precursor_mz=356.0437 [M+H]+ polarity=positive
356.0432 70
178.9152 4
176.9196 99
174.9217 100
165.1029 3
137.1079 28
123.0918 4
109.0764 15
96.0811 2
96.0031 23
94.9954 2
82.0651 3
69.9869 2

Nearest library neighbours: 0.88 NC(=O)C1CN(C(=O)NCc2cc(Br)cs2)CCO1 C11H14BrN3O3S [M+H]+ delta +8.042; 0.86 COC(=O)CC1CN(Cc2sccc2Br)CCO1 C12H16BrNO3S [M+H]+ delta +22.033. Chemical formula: C14H18BrN3OS. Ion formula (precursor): C14H19BrN3OS+. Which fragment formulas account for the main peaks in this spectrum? 174.9217 C5H4BrS+, 137.1079 C8H13N2+, 123.0918 C7H11N2+, 109.0764 C6H9N2+, 96.0031 C5H4S+. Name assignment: N-[(4-bromothiophen-2-yl)methyl]-2-(1-ethyl-3,5-dimethyl-1H-pyrazol-4-yl)acetamide. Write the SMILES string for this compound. CCn1nc(C)c(CC(=O)NCc2cc(Br)cs2)c1C. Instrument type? Bruker timsTOF Pro 2. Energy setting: stepped 20/40/60 eV. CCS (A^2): 178.6.
